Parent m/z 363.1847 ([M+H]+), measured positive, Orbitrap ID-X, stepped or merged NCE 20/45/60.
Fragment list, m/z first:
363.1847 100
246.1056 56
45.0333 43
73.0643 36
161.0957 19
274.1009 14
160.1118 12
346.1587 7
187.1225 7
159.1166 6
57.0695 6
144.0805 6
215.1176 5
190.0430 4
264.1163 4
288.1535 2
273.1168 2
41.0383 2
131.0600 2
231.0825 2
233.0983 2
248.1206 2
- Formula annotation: C18H26N4O2S
- Identify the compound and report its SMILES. COCCCn1c(SCC(N)=O)nnc1-c1ccc(C(C)(C)C)cc1
